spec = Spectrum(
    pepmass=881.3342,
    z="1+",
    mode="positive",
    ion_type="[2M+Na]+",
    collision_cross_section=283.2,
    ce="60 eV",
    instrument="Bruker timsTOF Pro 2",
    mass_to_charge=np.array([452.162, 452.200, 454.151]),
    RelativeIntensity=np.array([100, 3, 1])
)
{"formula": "C22H27N3O4S"}
